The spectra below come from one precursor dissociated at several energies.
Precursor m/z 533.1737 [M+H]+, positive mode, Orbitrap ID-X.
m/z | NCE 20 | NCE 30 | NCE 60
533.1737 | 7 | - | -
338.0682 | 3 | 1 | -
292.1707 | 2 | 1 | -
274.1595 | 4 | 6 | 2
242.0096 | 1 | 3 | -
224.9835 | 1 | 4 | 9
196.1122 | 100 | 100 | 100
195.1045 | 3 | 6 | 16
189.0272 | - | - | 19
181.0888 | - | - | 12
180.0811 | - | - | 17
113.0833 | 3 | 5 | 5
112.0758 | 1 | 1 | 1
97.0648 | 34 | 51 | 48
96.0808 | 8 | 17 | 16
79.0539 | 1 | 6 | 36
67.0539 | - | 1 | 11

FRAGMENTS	196.1122 C14H14N+; 180.0811 C13H10N+; 97.0648 C6H9O+; 96.0808 C6H10N+; 79.0539 C6H7+; 67.0539 C5H7+
FORMULA	C27H27F3N2O4S
SMILES	O=S(=O)(NC1CCCC(N2c3ccccc3CCc3ccccc32)C1O)c1ccc(OC(F)(F)F)cc1
NAME	SMAP-2
